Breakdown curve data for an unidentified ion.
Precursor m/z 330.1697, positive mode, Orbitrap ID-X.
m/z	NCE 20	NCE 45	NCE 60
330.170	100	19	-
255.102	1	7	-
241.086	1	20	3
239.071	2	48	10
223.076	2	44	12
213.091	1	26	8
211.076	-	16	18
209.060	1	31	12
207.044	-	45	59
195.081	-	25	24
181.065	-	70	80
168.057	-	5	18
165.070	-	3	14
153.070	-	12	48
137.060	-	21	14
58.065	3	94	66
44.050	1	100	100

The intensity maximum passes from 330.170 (C19H24NO4+) at low energy to 44.050 (C2H6N+) at high energy.
How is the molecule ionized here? [M+H]+
Which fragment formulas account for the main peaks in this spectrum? 241.086 C15H13O3+; 239.071 C15H11O3+; 223.076 C15H11O2+; 213.091 C14H13O2+; 211.076 C14H11O2+; 209.060 C14H9O2+; 195.081 C14H11O+; 181.065 C13H9O+
Proposed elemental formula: C19H23NO4
Enter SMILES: c12c(ccc(OC)c1O)CC1C3C=C(OC)C(=O)CC23CCN1C
Name: Sinomenine
Organism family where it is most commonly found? Menispermaceae
